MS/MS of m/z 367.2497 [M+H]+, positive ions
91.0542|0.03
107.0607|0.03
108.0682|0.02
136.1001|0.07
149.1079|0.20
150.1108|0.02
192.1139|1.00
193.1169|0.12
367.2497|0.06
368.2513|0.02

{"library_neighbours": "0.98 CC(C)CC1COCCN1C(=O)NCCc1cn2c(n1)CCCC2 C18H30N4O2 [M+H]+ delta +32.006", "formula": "C22H30N4O", "fragments": "192.1139 C10H14N3O+; 149.1079 C9H13N2+; 136.1001 C8H12N2+; 107.0607 C6H7N2+", "smiles": "O=C(NCCc1cn2c(n1)CCCC2)N1CCC(Cc2ccccc2)CC1", "instrument": "Bruker timsTOF Pro 2", "collision_energy": "20/40/60 eV combined", "ccs": "200.4"}
